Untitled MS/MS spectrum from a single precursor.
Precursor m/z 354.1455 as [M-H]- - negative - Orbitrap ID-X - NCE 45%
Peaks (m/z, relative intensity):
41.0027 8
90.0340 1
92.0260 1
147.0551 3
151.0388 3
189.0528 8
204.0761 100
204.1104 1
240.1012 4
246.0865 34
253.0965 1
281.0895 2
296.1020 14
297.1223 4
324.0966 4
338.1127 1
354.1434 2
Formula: C19H21N3O4
Groups: ketone; methoxy; aniline nitrogen; benzene ring; pyrimidine
Smiles: COc1ccc(C2=C(C(C)=O)C(C)Nc3c2c(=O)n(C)c(=O)n3C)cc1
